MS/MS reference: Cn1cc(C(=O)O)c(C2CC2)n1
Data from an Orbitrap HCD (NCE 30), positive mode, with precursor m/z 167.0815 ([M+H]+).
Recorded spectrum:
# tall (>30%)
94.0649; 121.0759; 149.0709
# medium (5-30%)
80.0492; 83.0601; 93.0445; 95.0602; 96.0680; 108.0442; 139.0502; 139.0866; 167.0817
# short (<5%)
42.0337; 68.0492; 93.0571; 104.0493; 106.0524; 111.0551
